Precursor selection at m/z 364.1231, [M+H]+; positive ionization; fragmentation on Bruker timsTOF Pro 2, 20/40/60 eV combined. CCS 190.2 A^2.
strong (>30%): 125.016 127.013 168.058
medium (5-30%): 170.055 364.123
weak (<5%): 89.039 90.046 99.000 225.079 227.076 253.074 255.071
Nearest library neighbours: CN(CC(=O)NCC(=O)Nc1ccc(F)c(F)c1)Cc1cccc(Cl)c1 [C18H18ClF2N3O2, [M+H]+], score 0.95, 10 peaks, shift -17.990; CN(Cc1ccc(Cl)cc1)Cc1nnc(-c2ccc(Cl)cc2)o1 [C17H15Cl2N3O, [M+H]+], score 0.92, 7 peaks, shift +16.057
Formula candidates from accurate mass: C18H19ClFN3O2 (+2.3 ppm), C10H18ClN9O4 (-3.3 ppm), C11H21F4N5S2 (-4.5 ppm), C13H17ClF3N7 (-7.7 ppm), C11H18FN7O4S (+9.1 ppm); 94 CHNOPSFCl formulas within 10 ppm
Identify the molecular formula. C18H19ClFN3O2
Main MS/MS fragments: 225.079 C11H14ClN2O+; 89.039 C7H5+
Seeing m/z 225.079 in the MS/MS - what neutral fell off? C7H6FNO
Which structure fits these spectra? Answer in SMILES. CN(CC(=O)NCC(=O)Nc1ccc(F)cc1)Cc1ccccc1Cl
